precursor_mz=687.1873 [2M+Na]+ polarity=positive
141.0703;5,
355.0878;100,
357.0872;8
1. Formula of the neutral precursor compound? C20H16N2OS
2. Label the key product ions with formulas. 355.0878 C20H16N2NaOS+; 141.0703 C11H9+
3. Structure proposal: c1ccc(Cc2nnc(SCc3cccc4ccccc34)o2)cc1
4. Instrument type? Bruker timsTOF Pro 2
5. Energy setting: stepped 20/40/60 eV
6. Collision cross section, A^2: 242.2
